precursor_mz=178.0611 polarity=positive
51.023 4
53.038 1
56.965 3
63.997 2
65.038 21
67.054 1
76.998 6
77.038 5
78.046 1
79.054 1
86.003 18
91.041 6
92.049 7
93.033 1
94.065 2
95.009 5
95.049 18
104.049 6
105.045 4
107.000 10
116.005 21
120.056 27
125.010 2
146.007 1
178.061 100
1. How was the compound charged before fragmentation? [M+H]+
2. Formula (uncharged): C8H7N3O2
3. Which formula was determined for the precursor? C8H8N3O2+
4. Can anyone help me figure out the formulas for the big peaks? 120.056 C6H6N3+; 77.038 C6H5+
5. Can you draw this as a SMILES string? n1(CC(=O)O)nnc2ccccc21
6. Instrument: Orbitrap ID-X
7. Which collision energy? merged NCE 20/45/60
